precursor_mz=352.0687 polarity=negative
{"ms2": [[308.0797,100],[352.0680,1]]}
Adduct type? [M-H]-. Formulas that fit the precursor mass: C16H19NO4S2 (+1.2 ppm), C9H13F6N5OS (+4.2 ppm), C11H17FN3O7P (-8.0 ppm); 110 CHNOPSFCl formulas within 10 ppm. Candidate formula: C16H19NO4S2. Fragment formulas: 308.0797 C15H18NO2S2-. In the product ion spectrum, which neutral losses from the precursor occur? CO2 (carbon dioxide) to 308.0797. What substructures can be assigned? carboxylic acid, sulfonamide, pyrrolidine, thiophene. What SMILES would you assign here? Cc1cc(S(=O)(=O)N2CC3C4C=CC(CC4)C3C2)sc1C(=O)O. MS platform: Bruker timsTOF Pro 2. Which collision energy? 20 eV. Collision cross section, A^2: 180.3.
